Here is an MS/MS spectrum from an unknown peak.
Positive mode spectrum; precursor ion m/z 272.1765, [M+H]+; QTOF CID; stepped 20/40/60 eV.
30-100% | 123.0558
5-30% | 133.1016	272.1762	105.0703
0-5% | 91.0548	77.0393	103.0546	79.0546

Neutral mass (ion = [M+H]+): 272.1765 - 1.0073 = 271.1692 Da.
Candidate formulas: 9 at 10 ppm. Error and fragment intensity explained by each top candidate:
C13H22FN3O2 -1.4 ppm, 98%
C16H21N3O +2.8 ppm, 99%
C14H26NO2P -3.3 ppm, 21%
C9H18FN9 +8.5 ppm, 21%
C13H25N3OS -9.6 ppm, 98%
Formula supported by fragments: C16H21N3O, +2.8 ppm, RDBE 8.
The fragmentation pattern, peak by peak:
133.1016 C10H13+, loss of C6H9N3O
123.0558 C6H7N2O+, loss of C10H15N
105.0703 C8H9+, loss of C8H13N3O
Substructure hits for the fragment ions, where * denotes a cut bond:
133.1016 *CCc1ccc(CC)cc1
123.0558 *C(=O)c1cc(C)n(C)n1
105.0703 *c1ccc(CC)cc1
Compound: N-[2-(4-ethylphenyl)ethyl]-1,5-dimethyl-1H-pyrazole-3-carboxamide. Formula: C16H21N3O. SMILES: CCc1ccc(CCNC(=O)c2cc(C)n(C)n2)cc1.
